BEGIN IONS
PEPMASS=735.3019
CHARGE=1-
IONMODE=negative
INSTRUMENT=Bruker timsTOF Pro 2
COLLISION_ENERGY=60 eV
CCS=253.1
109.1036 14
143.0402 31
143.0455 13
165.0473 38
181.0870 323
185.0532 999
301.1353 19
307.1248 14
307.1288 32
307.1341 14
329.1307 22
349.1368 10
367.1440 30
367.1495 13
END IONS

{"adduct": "[2M-H]-", "formula": "C18H22F2N2O4", "fragments": "185.0532 C8H7F2N2O-, 181.0870 C10H13O3-, 165.0473 C8H6FN2O-", "smiles": "CC(=O)Nc1cc(NC(=O)CC2(C(=O)O)CCCCCC2)c(F)cc1F", "name": "1-{[(5-acetamido-2,4-difluorophenyl)carbamoyl]methyl}cycloheptane-1-carboxylic acid"}
